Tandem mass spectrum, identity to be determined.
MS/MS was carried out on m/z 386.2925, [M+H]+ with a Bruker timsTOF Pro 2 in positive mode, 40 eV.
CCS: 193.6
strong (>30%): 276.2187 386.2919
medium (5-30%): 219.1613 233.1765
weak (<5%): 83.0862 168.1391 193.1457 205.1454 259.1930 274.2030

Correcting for [M+H]+, the parent compound comes out at 386.2925 - 1.0073 = 385.2852 Da.
For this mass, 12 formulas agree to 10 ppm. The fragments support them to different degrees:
C20H40N3O2P -1.5 ppm, 100%
C21H40ClN3O -2.0 ppm, 100%
C22H35N5O +2.8 ppm, 100%
C21H39NO5 +6.2 ppm, 87%
C22H40FNOS +9.8 ppm, 99%
Tie-break: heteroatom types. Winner C22H35N5O (+2.8 ppm, RDBE 8); runner-up C20H40N3O2P needs more element kinds.
Product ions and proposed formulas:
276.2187 C15H26N5+, loss of C7H10O
233.1765 C13H21N4+, loss of C9H15NO
219.1613 C12H19N4+, loss of C10H17NO
168.1391 C10H18NO+, loss of C12H18N4
Annotated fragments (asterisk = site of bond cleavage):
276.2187 *N1CCCN(c2cc(N3CCCC(C)C3)ncn2)CC1
Answer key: 2-cyclopentyl-1-{4-[6-(3-methylpiperidin-1-yl)pyrimidin-4-yl]-1,4-diazepan-1-yl}ethan-1-one (C22H35N5O); SMILES c1(N2CCCC(C)C2)cc(N2CCCN(C(=O)CC3CCCC3)CC2)ncn1
